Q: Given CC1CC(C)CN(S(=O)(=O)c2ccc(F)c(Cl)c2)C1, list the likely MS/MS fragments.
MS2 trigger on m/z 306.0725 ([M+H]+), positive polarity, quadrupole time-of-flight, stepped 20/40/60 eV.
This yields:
strong (>30%): 98.0971 112.1129 113.1204 306.0731
medium (5-30%): 70.0656 128.9911 192.9527 221.9793
